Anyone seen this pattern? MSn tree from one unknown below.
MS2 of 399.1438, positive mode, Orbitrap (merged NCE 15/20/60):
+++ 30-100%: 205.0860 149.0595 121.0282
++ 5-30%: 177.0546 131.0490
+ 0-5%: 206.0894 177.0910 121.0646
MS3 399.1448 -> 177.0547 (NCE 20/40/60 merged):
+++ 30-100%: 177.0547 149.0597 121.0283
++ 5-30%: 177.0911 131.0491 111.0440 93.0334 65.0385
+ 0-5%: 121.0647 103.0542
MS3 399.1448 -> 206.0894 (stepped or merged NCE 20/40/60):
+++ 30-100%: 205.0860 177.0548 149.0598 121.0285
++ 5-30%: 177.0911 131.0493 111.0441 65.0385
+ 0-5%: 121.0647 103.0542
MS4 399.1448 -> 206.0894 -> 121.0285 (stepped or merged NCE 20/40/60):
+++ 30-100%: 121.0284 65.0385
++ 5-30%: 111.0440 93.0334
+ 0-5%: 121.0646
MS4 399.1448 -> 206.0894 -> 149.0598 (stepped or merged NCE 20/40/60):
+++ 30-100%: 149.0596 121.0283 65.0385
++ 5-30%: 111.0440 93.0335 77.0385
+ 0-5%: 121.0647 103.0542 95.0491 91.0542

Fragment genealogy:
C22H23O7+ -(C12H14O4)-> C10H9O3+
Selected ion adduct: [M+H]+
Q: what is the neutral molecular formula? C22H22O7
Annotation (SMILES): CCOc1ccc(C(=O)CCC(=O)OCC(=O)c2ccc3c(c2)OCCO3)cc1
Molecule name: 2-(2,3-dihydro-1,4-benzodioxin-6-yl)-2-oxoethyl 4-(4-ethoxyphenyl)-4-oxobutanoate
